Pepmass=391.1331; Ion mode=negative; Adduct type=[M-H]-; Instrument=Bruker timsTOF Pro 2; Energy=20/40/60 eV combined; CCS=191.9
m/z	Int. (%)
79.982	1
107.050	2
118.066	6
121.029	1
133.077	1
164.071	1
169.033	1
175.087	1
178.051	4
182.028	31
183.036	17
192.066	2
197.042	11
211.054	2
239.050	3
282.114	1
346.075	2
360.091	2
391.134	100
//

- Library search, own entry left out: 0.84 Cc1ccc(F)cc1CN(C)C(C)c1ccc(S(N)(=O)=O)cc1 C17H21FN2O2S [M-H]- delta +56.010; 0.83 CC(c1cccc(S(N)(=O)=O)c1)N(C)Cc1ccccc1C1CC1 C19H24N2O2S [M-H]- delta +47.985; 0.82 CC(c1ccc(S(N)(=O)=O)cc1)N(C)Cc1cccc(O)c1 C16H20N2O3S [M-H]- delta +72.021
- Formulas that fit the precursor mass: C19H24N2O5S (-0.6 ppm), C17H26FO7P (+0.9 ppm), C12H19ClF2N10O (+1.0 ppm), C16H25ClF4O4 (+6.7 ppm); 144 CHNOPSFCl formulas within 10 ppm
- MolecularFormula: C19H24N2O5S
- Assign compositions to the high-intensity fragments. 239.050 C10H11N2O3S-, 183.036 C8H9NO2S-, 182.028 C8H8NO2S-
- What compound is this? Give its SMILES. c1ccc(C(OC)C(=O)N(C)C(C)c2cccc(S(N)(=O)=O)c2)cc1OC
- Compound: 2-methoxy-2-(3-methoxyphenyl)-N-methyl-N-[1-(3-sulfamoylphenyl)ethyl]acetamide
